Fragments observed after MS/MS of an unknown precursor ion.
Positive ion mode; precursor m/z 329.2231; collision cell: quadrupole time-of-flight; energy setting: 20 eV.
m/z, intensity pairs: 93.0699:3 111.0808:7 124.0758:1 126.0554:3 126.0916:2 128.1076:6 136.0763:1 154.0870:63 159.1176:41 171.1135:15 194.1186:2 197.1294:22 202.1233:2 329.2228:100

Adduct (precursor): [M+H]+. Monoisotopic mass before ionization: 328.2151. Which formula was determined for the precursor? C20H29N2O2+. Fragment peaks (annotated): 197.1294 C10H17N2O2+, 171.1135 C8H15N2O2+, 159.1176 C12H15+, 154.0870 C8H12NO2+, 111.0808 C7H11O+. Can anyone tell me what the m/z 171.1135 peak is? C8H15N2O2+. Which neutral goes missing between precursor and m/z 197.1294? C10H12. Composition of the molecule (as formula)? C20H28N2O2. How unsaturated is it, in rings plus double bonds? 8. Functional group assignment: urea, benzene ring, pyrrolidine. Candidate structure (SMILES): Cc1cccc(C2CC2C(C)NC(=O)N2CCC3(CCOC3)C2)c1.
